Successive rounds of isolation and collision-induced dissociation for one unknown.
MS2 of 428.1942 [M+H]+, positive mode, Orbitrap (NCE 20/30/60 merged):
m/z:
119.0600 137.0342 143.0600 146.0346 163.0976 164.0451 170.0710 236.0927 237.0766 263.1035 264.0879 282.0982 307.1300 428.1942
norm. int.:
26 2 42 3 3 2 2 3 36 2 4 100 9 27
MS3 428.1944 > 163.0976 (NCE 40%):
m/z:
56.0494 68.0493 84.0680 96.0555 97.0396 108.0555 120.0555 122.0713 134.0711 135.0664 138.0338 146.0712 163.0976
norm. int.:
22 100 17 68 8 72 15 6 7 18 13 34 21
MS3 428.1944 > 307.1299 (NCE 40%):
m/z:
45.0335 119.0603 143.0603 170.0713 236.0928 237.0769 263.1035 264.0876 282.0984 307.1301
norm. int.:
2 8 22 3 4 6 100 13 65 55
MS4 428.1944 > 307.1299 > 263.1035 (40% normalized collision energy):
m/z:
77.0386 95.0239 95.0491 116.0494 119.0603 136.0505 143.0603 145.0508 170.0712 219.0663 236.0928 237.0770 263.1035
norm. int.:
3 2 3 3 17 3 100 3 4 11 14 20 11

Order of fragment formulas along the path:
C22H22N9O+ -(C14H11N5O)-> C8H11N4+
C22H22N9O+ -(C6H7N3)-> C16H15N6O+ -(C2H4O)-> C14H11N6+
Formula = C22H21N9O
Name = N-PHENYL-6-{4-[4-(PYRIMIDIN-2-YL)PIPERAZINE-1-CARBONYL]-1H-IMIDAZOL-1-YL}PYRIMIDIN-4-AMINE
Smiles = O=C(c1cn(-c2cc(Nc3ccccc3)ncn2)cn1)N1CCN(c2ncccn2)CC1
